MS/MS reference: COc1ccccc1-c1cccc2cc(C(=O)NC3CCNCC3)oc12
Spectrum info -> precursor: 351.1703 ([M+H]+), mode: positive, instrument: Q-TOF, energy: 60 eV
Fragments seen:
152.0629; 100% | 165.0705; 91% | 167.0859; 84% | 180.0575; 82% | 195.0808; 65% | 84.0808; 52% | 221.0602; 40% | 194.0732; 36% | 177.0702; 34% | 193.0650; 21% | 208.0524; 20% | 176.0622; 20%
